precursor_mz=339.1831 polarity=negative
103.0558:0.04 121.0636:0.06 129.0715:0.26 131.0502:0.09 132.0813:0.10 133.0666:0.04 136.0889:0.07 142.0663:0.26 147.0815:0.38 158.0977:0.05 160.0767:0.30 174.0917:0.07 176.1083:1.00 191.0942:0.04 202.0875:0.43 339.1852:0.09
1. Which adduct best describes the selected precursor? [M-H]-
2. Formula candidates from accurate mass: C11H26ClFN8O (+0.5 ppm), C19H24N4O2 (+1.3 ppm), C16H30F2O3S (+5.9 ppm); 38 CHNOPSFCl formulas within 10 ppm
3. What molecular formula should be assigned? C19H24N4O2
4. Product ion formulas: 202.0875 C12H12NO2-; 176.1083 C11H14NO-; 160.0767 C10H10NO-; 147.0815 C10H11O-; 142.0663 C10H8N-
5. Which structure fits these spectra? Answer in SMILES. Cn1cc(NC(=O)NCC2(c3ccccc3)CC(O)C2)c(C2CC2)n1
6. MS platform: Bruker timsTOF Pro 2
7. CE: stepped 20/40/60 eV
8. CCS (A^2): 191.2
